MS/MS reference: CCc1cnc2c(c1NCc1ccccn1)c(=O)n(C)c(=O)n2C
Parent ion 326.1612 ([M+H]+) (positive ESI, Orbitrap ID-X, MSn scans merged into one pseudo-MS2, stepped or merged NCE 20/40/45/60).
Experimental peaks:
strong (>30%): 326.161 [C17H20N5O2+]
medium (5-30%): 65.038 92.049 [C6H6N+] 107.060 [C6H7N2+] 110.060 163.086 220.108 [C11H14N3O2+] 233.103 [C11H13N4O2+]
weak (<5%): 80.049 [C5H6N+] 190.097 [C10H12N3O+] 241.145 247.119 [C12H15N4O2+]
